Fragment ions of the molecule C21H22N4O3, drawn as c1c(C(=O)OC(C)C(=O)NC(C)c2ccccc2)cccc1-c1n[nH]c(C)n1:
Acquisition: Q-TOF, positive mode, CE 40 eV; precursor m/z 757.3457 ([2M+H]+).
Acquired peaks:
mz:105.071 int:258 (C8H9+)
mz:186.067 int:933 (C10H8N3O+)
mz:258.088 int:238 (C13H12N3O3+)
mz:275.114 int:1000 (C13H15N4O3+)
mz:379.177 int:359 (C21H23N4O3+)
CCS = 273.1
